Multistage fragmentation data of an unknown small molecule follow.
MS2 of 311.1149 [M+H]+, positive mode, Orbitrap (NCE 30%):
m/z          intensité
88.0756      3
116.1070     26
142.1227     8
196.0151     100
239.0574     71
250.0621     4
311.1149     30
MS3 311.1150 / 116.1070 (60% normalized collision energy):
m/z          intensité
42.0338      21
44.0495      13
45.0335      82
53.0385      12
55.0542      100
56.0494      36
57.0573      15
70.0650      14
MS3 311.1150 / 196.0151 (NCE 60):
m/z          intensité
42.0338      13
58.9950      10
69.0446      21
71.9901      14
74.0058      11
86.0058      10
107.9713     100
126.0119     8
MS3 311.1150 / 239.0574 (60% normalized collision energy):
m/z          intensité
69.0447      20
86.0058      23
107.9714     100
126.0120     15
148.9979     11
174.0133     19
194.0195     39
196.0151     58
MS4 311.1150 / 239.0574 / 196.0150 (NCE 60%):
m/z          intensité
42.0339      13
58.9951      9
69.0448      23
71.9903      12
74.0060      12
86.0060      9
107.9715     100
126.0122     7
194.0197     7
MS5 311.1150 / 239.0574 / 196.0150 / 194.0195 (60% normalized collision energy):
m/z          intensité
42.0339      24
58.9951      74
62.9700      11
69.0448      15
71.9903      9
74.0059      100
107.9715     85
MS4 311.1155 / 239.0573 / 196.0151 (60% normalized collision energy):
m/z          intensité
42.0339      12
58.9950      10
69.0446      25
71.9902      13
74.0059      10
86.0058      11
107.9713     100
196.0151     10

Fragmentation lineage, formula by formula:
C11H18F3N4OS+, minus C5H4F3N3S gives C6H14NO+
C11H18F3N4OS+, minus C6H13NO gives C5H5F3N3S+
C11H18F3N4OS+, minus C4H8O gives C7H10F3N4S+, minus C2H5N gives C5H5F3N3S+
C11H18F3N4OS+, minus C4H8O gives C7H10F3N4S+, minus C2H5N gives C5H5F3N3S+
Empirical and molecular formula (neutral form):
C11H17F3N4OS
Translate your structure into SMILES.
CC1(C)CN(CCNc2nc(C(F)(F)F)ns2)CCO1
